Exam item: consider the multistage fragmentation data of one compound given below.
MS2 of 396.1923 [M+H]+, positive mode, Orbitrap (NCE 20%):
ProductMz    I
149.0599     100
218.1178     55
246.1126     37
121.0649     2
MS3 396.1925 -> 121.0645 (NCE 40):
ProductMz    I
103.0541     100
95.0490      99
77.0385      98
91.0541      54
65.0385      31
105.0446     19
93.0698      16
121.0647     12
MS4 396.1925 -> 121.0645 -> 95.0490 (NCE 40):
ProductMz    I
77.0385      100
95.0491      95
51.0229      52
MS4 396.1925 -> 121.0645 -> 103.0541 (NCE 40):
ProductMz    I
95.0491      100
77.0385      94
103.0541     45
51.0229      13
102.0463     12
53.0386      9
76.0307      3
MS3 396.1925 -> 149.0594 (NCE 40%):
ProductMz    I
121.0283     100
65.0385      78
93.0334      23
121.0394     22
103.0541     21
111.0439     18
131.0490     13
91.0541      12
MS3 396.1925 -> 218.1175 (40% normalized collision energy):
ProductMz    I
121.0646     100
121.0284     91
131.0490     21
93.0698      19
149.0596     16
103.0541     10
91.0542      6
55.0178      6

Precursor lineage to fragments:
C22H26N3O4+ -(C14H17N3O3)-> C8H9O+ -(C2H2)-> C6H7O+
C22H26N3O4+ -(C14H17N3O3)-> C8H9O+ -(H2O)-> C8H7+
C22H26N3O4+ -(C13H17N3O2)-> C9H9O2+
C22H26N3O4+ -(C9H10N2O2)-> C13H16NO2+
Which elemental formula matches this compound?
C22H25N3O4
Structure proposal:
CCOc1ccccc1C(=O)N1CCCC1C(=O)Nc1cccc(C(=O)NC)c1
